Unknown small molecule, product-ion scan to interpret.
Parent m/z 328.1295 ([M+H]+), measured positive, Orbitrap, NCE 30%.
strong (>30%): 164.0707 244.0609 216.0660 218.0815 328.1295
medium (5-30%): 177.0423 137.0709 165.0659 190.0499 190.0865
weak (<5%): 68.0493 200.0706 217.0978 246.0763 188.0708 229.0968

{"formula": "C17H17N3O4", "rdbe": "11", "groups": "lactam; benzene ring", "smiles": "O=C1CC(c2nc(C3CC3)no2)CN1c1ccc2c(c1)OCCO2"}
